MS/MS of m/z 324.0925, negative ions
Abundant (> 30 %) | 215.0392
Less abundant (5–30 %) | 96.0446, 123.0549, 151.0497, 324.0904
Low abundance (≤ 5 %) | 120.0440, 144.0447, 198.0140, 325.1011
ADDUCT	[M-H]-
FORMULA	C15H17ClFN3O2
RDBE	8
GROUPS	urea, benzene ring, aryl fluoride, aryl chloride
SMILES	Cc1noc(C)c1CNC(=O)NC(C)c1ccc(F)c(Cl)c1
INSTRUMENT	Bruker timsTOF Pro 2
COLLISION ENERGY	stepped 20/40/60 eV
CCS	176.9
